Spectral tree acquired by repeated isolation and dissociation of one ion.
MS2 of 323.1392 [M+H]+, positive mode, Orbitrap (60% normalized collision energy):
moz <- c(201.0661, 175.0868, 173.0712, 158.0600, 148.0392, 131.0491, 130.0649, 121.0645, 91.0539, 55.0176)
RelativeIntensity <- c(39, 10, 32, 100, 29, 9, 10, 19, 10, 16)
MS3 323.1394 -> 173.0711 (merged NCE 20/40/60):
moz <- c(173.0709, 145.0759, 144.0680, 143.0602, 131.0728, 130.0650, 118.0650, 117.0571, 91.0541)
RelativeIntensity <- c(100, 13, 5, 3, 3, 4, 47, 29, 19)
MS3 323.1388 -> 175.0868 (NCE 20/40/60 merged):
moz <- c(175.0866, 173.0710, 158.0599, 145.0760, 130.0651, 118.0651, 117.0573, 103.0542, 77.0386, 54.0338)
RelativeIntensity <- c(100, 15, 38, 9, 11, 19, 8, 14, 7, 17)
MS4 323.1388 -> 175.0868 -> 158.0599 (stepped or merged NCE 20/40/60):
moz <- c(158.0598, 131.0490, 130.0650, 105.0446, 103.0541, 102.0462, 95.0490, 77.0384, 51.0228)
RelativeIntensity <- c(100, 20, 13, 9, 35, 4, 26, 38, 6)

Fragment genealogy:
C19H19N2O3+ -(C9H10O2)-> C10H9N2O+
C19H19N2O3+ -(C9H8O2)-> C10H11N2O+ -(H3N)-> C10H8NO+
Question: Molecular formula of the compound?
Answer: C19H18N2O3
Question: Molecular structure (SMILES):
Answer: COc1ccccc1CC(=O)NCc1ccc(-c2ccco2)nc1
